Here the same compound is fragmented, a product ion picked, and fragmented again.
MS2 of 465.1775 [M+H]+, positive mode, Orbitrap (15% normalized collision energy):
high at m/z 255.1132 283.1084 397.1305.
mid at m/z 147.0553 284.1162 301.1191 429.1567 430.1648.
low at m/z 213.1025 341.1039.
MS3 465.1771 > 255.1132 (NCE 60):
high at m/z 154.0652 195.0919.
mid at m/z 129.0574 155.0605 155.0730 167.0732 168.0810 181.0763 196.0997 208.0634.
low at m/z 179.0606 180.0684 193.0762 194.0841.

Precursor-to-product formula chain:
C24H25N4O6+ -(C9H10N2O4)-> C15H15N2O2+
{"formula": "C24H24N4O6", "smiles": "COC(=O)C(CC1(O)c2ccccc2N2C(=O)C(C)(C)N(O)C21)n1cnc2ccccc2c1=O", "name": "Tryptoquivaline R"}
